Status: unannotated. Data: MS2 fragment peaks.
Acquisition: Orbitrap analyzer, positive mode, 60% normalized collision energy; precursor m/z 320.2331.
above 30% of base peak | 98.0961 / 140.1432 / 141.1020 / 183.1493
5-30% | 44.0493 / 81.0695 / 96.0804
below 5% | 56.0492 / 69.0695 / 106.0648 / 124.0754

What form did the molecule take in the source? [M+H]+
Neutral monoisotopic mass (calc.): 319.2260
Precursor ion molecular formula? C18H30N3O2+
Peak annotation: 183.1493 C10H19N2O+, 141.1020 C7H13N2O+, 140.1432 C9H18N+, 124.0754 C7H10NO+, 98.0961 C6H12N+, 96.0804 C6H10N+, 81.0695 C6H9+, 44.0493 C2H6N+
m/z 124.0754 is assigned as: C7H10NO+
Going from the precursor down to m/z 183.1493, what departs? C8H11NO
What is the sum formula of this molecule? C18H29N3O2
What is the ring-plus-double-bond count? 6
Does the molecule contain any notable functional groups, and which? tertiary amine; urea; benzene ring; piperidine
What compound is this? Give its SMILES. CC(C)N1CCC(CNC(=O)NCCOc2ccccc2)CC1
